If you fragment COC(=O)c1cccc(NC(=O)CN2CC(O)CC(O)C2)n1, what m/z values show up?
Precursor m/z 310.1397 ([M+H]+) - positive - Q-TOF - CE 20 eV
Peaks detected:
Peak m/z:
193.0614, 310.1405, 130.0867, 153.0663, 292.1305
Rel. Int.:
1.00, 0.65, 0.56, 0.07, 0.04
ion:
C9H9N2O3+, C14H20N3O5+, C6H12NO2+, C7H9N2O2+, C14H18N3O4+
CCS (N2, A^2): 169.4
